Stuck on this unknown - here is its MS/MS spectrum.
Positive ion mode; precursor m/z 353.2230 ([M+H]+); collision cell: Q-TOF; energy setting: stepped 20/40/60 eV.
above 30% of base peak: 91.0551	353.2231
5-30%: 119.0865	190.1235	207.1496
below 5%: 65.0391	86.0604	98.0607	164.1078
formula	C22H28N2O2
smiles	CCC(C(=O)NCC1CN(Cc2ccccc2)CCO1)c1ccccc1
